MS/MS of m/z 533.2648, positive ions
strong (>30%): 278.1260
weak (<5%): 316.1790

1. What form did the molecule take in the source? [2M+Na]+
2. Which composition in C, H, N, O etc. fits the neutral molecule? C15H17N3O
3. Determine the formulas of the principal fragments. 278.1260 C15H17N3NaO+
4. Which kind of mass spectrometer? Bruker timsTOF Pro 2
5. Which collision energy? 20 eV
6. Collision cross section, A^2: 225.6
